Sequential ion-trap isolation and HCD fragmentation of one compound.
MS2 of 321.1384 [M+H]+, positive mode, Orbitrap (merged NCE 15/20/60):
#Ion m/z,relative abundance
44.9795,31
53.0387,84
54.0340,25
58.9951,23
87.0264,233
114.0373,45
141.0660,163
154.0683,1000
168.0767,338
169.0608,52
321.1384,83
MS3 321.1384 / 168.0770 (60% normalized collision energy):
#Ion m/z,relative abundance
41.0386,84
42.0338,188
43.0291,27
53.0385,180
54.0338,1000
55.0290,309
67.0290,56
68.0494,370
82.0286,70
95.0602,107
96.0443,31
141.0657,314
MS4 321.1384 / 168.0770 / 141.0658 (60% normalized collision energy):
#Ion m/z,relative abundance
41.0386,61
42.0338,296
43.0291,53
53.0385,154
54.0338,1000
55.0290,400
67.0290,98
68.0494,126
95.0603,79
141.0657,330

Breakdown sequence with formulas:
C15H21N4O2S+, minus C8H11NS gives C7H10N3O2+, minus CHN gives C6H9N2O2+
Formula	C15H20N4O2S
Smiles	Cc1nc(C(=O)NC(C)(C)c2nc(C)c(C)s2)c(=O)[nH]c1C
